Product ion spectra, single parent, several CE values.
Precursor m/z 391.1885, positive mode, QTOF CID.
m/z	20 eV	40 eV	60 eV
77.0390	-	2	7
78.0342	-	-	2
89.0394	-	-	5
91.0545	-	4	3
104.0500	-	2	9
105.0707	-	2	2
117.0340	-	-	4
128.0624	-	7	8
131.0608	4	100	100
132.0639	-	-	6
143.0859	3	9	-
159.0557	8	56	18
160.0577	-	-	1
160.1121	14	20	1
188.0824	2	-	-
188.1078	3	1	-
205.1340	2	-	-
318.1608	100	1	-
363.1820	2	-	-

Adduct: [M+H]+
Fragments: 160.1121 C11H14N+
Formula: C21H22N6O2
Smiles: n1nncn1-c1ccc(CC(=O)N2CCC(C(N)=O)(c3ccccc3)CC2)cc1
Name: 4-phenyl-1-{2-[4-(1H-1,2,3,4-tetrazol-1-yl)phenyl]acetyl}piperidine-4-carboxamide
